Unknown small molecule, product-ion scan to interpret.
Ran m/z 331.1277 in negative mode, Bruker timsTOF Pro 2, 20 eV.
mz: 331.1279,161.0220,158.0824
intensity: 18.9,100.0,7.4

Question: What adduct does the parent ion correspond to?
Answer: [M-H]-
Question: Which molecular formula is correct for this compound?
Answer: C15H19F3N2O3
Question: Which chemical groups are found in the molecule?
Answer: amide, benzene ring, trifluoromethyl
Question: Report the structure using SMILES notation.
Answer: CC(Oc1ccccc1C(F)(F)F)C(=O)NCC(C)(C)C(N)=O
